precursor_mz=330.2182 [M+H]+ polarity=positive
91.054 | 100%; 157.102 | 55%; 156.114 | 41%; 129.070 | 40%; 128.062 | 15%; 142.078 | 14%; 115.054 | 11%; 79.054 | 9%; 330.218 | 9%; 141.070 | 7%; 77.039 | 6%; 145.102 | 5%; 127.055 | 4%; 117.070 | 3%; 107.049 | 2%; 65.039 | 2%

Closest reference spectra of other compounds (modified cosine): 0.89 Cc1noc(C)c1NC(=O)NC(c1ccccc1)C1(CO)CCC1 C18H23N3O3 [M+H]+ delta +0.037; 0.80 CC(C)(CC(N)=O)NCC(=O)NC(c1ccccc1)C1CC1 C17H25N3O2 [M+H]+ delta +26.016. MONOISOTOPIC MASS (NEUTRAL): 329.2103. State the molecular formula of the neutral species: C19H27N3O2. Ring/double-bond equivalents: 8. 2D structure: CC(C)(C)c1nc(CNC(c2ccccc2)C2(CO)CCC2)no1. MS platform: Bruker timsTOF Pro 2. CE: 20/40/60 eV combined. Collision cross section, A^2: 184.8.
